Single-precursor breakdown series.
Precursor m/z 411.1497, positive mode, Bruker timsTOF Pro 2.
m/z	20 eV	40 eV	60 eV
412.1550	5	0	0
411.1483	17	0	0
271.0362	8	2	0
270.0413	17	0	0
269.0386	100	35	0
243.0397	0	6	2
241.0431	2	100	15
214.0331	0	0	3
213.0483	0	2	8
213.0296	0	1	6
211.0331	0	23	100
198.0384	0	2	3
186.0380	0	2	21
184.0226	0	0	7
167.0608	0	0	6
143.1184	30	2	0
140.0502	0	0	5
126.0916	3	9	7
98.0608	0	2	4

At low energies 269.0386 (C14H9N2O2S+) dominates the spectrum; 211.0331 (C12H7N2S+) does so at high energies.
Adduct: [M+H]+
Fragments: 269.0386 C14H9N2O2S+, 241.0431 C13H9N2OS+, 211.0331 C12H7N2S+, 143.1184 C7H15N2O+
Formula: C21H22N4O3S
Smiles: O=C(COc1ncnc2scc(-c3ccccc3)c12)NCCCN1CCCC1=O
